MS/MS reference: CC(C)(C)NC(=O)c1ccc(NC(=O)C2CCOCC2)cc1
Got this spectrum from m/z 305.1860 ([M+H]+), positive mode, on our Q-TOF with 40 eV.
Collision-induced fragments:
85.065(11) = C5H9O+
92.050(5) = C6H6N+
94.066(12) = C6H8N+
120.045(100) = C7H6NO+
137.071(58) = C7H9N2O+
163.050(6) = C8H7N2O2+
231.113(5) = C13H15N2O2+
232.100(8)
